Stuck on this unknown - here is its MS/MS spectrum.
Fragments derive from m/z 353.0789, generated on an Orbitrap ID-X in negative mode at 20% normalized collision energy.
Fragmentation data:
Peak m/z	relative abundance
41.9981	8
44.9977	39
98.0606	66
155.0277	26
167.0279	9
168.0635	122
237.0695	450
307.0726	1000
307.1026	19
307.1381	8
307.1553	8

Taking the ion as [M+HCOO]-, the neutral mass is 353.0789 - 44.9982 = 308.0807 Da.
How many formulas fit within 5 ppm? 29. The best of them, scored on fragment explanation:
C12H15F3N2O2S +0.2 ppm, 99%
C10H12N8O2S +1.0 ppm, 99%
C7H16ClF3N6S +3.0 ppm, 99%
The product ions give C12H15F3N2O2S and C10H12N8O2S the same support; formula: C12H15F3N2O2S (+0.2 ppm, RDBE 5).
Proposed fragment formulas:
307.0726 C12H14F3N2O2S-, loss of formic acid from the adduct (CH2O2)
98.0606 C5H8NO-, loss of C8H8F3NO3S
Cleaved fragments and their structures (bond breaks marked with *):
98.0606 *N1CCC(*)(O)CC1
This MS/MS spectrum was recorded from Cc1cscc1NC(=O)N1CCC(O)(C(F)(F)F)CC1, which has the formula C12H15F3N2O2S.
